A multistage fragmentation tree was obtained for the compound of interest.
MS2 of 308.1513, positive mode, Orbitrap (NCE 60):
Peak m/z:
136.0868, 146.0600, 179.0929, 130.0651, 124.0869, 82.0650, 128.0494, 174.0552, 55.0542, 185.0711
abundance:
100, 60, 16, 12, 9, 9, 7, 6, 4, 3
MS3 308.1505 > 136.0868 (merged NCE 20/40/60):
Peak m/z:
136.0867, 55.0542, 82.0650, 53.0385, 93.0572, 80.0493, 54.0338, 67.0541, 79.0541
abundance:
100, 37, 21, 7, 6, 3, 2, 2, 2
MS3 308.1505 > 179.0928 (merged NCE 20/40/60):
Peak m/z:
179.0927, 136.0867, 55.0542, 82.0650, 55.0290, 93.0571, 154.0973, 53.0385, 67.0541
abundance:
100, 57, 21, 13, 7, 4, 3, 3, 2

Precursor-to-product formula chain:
C17H18N5O+ -(C10H8N2O)-> C7H10N3+
C17H18N5O+ -(C9H7N)-> C8H11N4O+
Q: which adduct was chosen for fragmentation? [M+H]+
Neutral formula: C17H17N5O
Proposed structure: O=C(NCc1nnc2n1CCCC2)c1ccc2ccccc2n1
